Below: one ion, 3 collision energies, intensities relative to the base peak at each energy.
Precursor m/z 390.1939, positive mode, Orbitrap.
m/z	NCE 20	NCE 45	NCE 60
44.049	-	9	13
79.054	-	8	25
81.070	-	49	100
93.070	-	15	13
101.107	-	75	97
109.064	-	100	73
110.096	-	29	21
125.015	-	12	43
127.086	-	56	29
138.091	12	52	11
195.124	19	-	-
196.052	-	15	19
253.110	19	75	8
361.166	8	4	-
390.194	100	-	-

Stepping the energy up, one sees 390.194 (C21H29ClN3O2+) lose its lead to 81.070 (C6H9+).
{"adduct": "[M+H]+", "formula": "C21H28ClN3O2", "smiles": "CC1CN(C(=O)C2CC23CCNCC3)CCN1C(=O)Cc1cccc(Cl)c1", "name": "1-(4-{6-azaspiro[2.5]octane-1-carbonyl}-2-methylpiperazin-1-yl)-2-(3-chlorophenyl)ethan-1-one"}
